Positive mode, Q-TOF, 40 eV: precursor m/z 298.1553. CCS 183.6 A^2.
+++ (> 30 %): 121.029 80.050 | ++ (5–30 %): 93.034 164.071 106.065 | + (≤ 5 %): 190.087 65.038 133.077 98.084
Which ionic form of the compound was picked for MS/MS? [M+H]+. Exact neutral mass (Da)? 297.1477. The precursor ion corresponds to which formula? C17H20N3O2+. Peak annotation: 164.071 C9H10NO2+; 121.029 C7H5O2+; 106.065 C7H8N+; 93.034 C6H5O+; 80.050 C5H6N+. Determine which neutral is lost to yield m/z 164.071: C8H10N2. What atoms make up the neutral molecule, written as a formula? C17H19N3O2. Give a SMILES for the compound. O=C(c1cccc(O)c1)N1CCN(Cc2ccncc2)CC1.
